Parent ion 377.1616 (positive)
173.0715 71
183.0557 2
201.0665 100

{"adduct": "[M+H]+", "formula": "C21H20N4O3", "groups": "amide; nitrile; benzene ring; pyrimidine", "smiles": "N#CCCCOc1cccc(NC(=O)CCc2nc3ccccc3c(=O)[nH]2)c1", "instrument": "Bruker timsTOF Pro 2", "collision_energy": "40 eV", "ccs": "188.2"}
